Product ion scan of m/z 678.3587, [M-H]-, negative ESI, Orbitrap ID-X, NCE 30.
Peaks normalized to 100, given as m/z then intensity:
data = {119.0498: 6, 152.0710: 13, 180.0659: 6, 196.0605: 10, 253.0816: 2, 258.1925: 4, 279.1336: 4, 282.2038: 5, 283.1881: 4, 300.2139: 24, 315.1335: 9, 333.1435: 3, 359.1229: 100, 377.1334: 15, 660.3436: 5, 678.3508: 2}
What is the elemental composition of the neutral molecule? C30H49N9O9
Top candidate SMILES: C(NC(=O)C(CC(=O)O)NC(=O)C(CCCCN)NC(=O)C(N)CCCN=C(N)N)(C(=O)NC(Cc1ccc(O)cc1)C(=O)O)C(C)C
Known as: Thymopentin
